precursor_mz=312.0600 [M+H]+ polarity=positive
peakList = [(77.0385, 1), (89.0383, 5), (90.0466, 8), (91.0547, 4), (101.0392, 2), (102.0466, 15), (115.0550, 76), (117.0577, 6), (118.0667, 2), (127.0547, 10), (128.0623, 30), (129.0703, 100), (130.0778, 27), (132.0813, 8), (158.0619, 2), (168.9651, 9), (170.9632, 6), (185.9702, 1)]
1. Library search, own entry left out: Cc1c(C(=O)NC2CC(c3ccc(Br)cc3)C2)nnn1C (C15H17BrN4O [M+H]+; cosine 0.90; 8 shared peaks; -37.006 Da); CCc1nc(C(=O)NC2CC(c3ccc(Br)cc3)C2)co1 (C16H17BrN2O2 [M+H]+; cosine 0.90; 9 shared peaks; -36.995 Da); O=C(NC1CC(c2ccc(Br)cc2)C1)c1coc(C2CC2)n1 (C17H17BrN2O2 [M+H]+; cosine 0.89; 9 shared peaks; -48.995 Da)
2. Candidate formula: C14H18BrNO2
3. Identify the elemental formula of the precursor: C14H19BrNO2+
4. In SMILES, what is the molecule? COCCC(=O)NCC1(c2ccccc2Br)CC1
5. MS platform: Bruker timsTOF Pro 2
6. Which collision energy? 60 eV
7. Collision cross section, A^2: 159.3
